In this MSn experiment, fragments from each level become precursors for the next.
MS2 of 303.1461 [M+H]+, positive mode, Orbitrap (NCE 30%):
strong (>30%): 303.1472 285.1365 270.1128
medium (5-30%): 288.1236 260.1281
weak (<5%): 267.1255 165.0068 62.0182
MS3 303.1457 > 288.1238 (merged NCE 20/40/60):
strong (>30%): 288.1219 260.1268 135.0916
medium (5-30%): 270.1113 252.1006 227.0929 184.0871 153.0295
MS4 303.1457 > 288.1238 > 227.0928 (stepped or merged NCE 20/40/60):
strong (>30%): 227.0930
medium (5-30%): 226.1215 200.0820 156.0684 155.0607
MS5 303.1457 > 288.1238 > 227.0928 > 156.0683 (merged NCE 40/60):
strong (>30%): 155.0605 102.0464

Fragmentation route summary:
C15H19N4O3+ -(CH3)-> C14H16N4O3+ -(C2H5O2)-> C12H11N4O+
formula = C15H18N4O3
smiles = c1(N(C)C)cccc(NC(=O)c2c(C(=O)O)cnn2C)c1C
